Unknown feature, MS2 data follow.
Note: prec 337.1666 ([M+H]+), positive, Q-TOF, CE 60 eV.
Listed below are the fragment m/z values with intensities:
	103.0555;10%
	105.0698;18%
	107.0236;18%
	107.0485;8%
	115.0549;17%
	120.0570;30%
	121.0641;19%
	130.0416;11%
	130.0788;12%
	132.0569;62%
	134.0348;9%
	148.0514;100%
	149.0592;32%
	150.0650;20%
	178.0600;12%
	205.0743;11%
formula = C19H20N4O2
smiles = Cc1ccccc1C1CCN(C(=O)c2cc(=O)[nH]c3ncn(C)c23)C1
name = 1-methyl-7-[3-(2-methylphenyl)pyrrolidine-1-carbonyl]-1H,4H,5H-imidazo[4,5-b]pyridin-5-one
